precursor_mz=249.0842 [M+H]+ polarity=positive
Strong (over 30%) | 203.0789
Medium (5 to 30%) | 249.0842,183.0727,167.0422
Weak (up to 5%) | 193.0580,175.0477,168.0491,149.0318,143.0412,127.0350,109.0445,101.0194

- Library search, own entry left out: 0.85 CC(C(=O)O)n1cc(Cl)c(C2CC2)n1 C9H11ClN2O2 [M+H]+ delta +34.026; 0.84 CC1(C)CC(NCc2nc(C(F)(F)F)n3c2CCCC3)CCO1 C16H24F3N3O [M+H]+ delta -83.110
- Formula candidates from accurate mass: C10H11F3N2O2 (-1.4 ppm), C5H12ClF3N6 (+2.1 ppm), C13H10F2N2O (+3.2 ppm), C11H15F2O2P (-3.4 ppm), C12H15ClF2O (-4.1 ppm); 9 CHNOPSFCl formulas within 5 ppm
- Suggest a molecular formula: C10H11F3N2O2
- State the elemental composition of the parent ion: C10H12F3N2O2+
- Main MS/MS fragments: 203.0789 C9H10F3N2+; 183.0727 C9H9F2N2+; 168.0491 C8H6F2N2+; 167.0422 C5H6F3N2O+
- Resolved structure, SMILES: CC(C(=O)O)n1nc(C(F)(F)F)cc1C1CC1
- Which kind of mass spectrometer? Orbitrap ID-X
- Energy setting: stepped or merged NCE 20/30/60
